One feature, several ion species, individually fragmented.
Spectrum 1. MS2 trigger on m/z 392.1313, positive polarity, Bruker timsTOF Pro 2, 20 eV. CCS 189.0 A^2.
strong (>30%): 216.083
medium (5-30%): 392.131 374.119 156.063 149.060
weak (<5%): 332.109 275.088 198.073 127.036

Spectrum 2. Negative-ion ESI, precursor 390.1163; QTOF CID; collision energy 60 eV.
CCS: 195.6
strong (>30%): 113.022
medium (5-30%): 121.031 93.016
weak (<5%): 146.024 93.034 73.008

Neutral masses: 391.1240 from 392.1313 as [M+H]+; 391.1236 from 390.1163 as [M-H]-.
Q: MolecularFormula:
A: C20H19F2NO5
Q: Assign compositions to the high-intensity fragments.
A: from the [M-H]- precursor, 113.022 C6H3F2-; 93.034 C6H5O-
Q: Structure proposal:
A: O=C(O)CCN(Cc1cccc(F)c1F)C(=O)Cc1ccc2c(c1)OCCO2
